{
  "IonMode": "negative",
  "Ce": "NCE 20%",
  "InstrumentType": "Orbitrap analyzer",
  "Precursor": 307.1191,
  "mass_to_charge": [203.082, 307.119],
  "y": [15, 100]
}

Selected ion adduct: [M-H]-. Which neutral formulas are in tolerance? C16H20O6 (+1.3 ppm), C10H13FN10O (+1.9 ppm), C17H16N4O2 (-3.1 ppm), C10H21FN6S2 (+3.4 ppm); 19 CHNOPSFCl formulas within 5 ppm. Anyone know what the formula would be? C17H16N4O2. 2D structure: CN(C)c1cccc(C(=O)Nc2cc(-c3cccnc3)no2)c1. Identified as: 3-(DIMETHYLAMINO)-N-[3-(PYRIDIN-3-YL)-1,2-OXAZOL-5-YL]BENZAMIDE.
